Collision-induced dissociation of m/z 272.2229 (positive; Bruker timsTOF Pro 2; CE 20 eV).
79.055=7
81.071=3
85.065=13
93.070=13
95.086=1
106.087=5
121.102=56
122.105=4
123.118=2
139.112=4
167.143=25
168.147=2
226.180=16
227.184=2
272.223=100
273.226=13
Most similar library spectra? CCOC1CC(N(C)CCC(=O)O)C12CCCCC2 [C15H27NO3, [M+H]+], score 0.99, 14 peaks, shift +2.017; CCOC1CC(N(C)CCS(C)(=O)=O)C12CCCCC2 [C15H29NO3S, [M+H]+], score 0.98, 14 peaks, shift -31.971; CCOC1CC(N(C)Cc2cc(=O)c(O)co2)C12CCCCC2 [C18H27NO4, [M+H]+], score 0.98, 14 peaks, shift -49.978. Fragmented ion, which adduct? [M+H]+. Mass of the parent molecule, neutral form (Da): 271.2147. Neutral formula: C15H29NO3. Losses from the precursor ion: C2H6O (ethanol) to 226.180. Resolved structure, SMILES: O(CC)C1CC(NCC(O)COC)C12CCCCC2. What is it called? (2S)-1-({3-ethoxyspiro[3.5]nonan-1-yl}amino)-3-methoxypropan-2-ol.
